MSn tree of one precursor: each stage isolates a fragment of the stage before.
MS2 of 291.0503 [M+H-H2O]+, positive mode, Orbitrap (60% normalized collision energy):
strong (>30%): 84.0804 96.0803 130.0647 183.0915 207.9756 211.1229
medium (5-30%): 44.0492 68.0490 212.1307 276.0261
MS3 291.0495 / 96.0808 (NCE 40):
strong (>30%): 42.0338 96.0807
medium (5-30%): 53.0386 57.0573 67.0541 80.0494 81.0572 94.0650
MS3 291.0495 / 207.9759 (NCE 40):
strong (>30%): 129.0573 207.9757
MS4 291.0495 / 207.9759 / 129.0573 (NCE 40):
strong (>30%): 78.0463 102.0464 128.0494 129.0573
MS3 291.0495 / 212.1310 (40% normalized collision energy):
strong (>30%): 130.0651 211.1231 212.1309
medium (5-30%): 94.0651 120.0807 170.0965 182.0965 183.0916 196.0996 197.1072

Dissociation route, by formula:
C14H16BrN2+, minus C8H6BrN gives C6H10N+
C14H16BrN2+, minus C5H9N gives C9H7BrN+, minus Br gives C9H7N+
C14H16BrN2+, minus Br gives C14H16N2+
Formula: C14H17BrN2O
Any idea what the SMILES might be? C(O)(c1c[nH]c2ccc(Br)cc12)C1CCCN1C
Name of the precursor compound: (S)-(5-bromo-1H-indol-3-yl)((R)-1-methylpyrrolidin-2-yl)methanol
